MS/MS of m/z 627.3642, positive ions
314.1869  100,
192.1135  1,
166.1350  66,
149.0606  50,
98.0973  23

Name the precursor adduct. [2M+H]+
Anyone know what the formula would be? C18H23N3O2
Translate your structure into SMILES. CCc1ccc(C(=O)N2CCC(Cn3cccn3)CC2)c(O)c1
Which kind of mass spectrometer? Bruker timsTOF Pro 2
Energy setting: 20/40/60 eV combined
Collision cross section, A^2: 244.9
